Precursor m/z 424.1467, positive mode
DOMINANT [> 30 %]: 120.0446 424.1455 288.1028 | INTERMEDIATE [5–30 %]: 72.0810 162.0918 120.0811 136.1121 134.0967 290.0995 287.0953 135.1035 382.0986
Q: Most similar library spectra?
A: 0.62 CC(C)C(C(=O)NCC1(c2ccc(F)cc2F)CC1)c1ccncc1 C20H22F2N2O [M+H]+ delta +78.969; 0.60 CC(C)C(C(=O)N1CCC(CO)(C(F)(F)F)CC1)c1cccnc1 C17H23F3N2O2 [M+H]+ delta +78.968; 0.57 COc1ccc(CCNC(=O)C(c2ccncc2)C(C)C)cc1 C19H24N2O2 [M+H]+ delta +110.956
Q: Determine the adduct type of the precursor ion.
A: [M+H]+
Q: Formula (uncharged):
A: C20H26ClN3O3S
Q: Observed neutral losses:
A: C3H6 (propene) to 382.0986
Q: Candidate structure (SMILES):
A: CCN(CC)S(=O)(=O)c1cc(NC(=O)C(c2ccncc2)C(C)C)ccc1Cl
Q: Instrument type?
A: Bruker timsTOF Pro 2
Q: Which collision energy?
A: 40 eV
Q: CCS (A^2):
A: 193.8
